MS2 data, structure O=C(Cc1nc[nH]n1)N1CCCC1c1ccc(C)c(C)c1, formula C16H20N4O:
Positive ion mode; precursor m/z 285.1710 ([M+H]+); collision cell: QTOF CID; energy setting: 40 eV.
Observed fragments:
strong (>30%): 110.036 119.086 129.071 131.086 144.094 159.117
medium (5-30%): 82.041 105.071
CCS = 169.2
